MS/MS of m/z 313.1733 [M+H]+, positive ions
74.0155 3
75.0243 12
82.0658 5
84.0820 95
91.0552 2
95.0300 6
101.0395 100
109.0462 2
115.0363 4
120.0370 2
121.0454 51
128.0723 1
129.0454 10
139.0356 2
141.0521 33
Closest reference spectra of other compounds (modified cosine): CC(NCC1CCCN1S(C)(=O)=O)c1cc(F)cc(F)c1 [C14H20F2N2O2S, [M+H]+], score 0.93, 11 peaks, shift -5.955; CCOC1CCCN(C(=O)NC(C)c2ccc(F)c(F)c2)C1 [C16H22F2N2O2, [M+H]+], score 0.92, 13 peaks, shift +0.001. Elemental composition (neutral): C16H22F2N2O2. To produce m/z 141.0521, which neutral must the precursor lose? C8H16N2O2. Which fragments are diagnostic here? 84.0820 = tetrahydropyridinium (piperidine type). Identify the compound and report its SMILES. O(CC)C1CCN(C(=O)NCCc2ccc(F)cc2F)CC1. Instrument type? Bruker timsTOF Pro 2. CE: 60 eV. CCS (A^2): 172.2.
